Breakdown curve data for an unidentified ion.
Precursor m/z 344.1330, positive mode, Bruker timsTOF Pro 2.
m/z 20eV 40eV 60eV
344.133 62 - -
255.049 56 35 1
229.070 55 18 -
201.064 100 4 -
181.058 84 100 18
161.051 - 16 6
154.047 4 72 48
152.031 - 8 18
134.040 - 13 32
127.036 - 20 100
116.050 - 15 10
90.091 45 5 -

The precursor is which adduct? [M+H]+. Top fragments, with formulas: 255.049 C10H6F3N4O+, 229.070 C9H8F3N4+, 127.036 C7H5F2+, 90.091 C4H12NO+. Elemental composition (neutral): C14H16F3N5O2. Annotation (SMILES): CCC(CO)NC(=O)Nc1cn(-c2ccccc2C(F)(F)F)nn1. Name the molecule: 3-[(2S)-1-hydroxybutan-2-yl]-1-{1-[2-(trifluoromethyl)phenyl]-1H-1,2,3-triazol-4-yl}urea.
